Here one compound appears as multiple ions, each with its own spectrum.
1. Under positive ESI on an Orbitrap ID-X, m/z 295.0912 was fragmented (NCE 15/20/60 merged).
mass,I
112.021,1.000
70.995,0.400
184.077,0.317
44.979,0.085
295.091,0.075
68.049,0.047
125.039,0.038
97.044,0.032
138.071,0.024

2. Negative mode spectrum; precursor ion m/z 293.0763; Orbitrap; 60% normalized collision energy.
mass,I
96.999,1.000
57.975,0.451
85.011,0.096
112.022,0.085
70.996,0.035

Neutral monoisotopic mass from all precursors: 294.0839 from 295.0912 as [M+H]+, 294.0836 from 293.0763 as [M-H]-.
- Which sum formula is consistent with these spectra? C14H15FN2O2S
- Which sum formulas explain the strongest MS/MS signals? from the [M-H]- precursor, 112.022 C5H6NS-; 96.999 C4H3NS-
- Enter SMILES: Cc1ncc(CN(C)C(C(=O)O)c2ccccc2F)s1
